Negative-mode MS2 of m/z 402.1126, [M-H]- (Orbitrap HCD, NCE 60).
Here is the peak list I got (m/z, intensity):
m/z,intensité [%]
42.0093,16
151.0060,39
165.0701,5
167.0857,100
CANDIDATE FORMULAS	C22H18ClN5O (-0.3 ppm), C11H22F5N3O5S (-0.4 ppm), C14H22ClN7O3S (+1.3 ppm), C12H24ClF2N7S2 (+1.9 ppm), C11H20ClF2N7O5 (+4.0 ppm); 81 CHNOPSFCl formulas within 5 ppm
FORMULA	C22H18ClN5O
SMILES	c1(C(C(=O)NCc2nnnn2-c2ccc(Cl)cc2)c2ccccc2)ccccc1
